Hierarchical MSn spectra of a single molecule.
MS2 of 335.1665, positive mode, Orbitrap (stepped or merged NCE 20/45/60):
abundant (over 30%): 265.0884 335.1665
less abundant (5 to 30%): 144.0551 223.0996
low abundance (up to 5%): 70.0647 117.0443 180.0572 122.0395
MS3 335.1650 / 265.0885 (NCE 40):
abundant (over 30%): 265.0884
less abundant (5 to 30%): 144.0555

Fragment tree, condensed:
C20H20FN4+, minus C5H10 gives C15H10FN4+
{"adduct": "[M+H]+", "formula": "C20H19FN4", "smiles": "CCCCCn1c(-c2ccc(F)cc2)nc2nc3ccccc3nc21"}
